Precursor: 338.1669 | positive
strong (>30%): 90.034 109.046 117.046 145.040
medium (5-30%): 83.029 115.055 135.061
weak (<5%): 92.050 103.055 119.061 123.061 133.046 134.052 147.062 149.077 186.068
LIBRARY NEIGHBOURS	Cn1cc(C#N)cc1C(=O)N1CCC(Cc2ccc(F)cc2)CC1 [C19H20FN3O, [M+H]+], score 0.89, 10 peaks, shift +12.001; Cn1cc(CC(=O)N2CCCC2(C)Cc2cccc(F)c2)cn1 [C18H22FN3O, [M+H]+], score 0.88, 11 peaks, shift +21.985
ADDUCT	[M+H]+
NEUTRAL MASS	337.1590
FORMULA	C20H20FN3O
FRAGMENTS	145.040 C8H5N2O+, 135.061 C9H8F+, 133.046 C9H6F+, 109.046 C7H6F+
SMILES	O=C(c1cccc2[nH]ncc12)N1CCC(Cc2cccc(F)c2)CC1
NAME	4-{4-[(3-fluorophenyl)methyl]piperidine-1-carbonyl}-1H-indazole
INSTRUMENT	Bruker timsTOF Pro 2
COLLISION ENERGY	60 eV
CCS	185.7
